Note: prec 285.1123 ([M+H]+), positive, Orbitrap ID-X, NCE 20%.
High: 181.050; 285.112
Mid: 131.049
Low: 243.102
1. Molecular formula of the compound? C17H16O4
2. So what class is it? Chalcones and dihydrochalcones
3. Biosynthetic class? Shikimates and Phenylpropanoids > Flavonoids
4. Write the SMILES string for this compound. COc1cc(O)c(C(=O)C=Cc2ccccc2)c(OC)c1
5. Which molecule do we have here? Flavokawain b
6. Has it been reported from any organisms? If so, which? Piper methysticum, Piper majusculum, Persicaria ferruginea, Alpinia zerumbet and others
